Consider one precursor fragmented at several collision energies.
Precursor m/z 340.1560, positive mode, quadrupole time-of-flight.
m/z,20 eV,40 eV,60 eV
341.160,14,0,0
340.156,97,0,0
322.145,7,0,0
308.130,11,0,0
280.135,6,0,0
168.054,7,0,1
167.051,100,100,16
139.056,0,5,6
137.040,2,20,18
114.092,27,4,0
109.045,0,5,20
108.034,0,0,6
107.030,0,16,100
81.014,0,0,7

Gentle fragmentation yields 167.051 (C9H8FO2+) as the main ion, while stronger fragmentation makes 107.030 (C7H4F+) the main ion.
adduct	[M+H]+
fragments	308.130 C16H19FNO4+; 167.051 C9H8FO2+; 137.040 C8H6FO+; 114.092 C6H12NO+; 109.045 C7H6F+; 107.030 C7H4F+
formula	C17H22FNO5
smiles	O=C(c1ccc(F)c(COC)c1)N(CCC(=O)O)CC1CCCO1
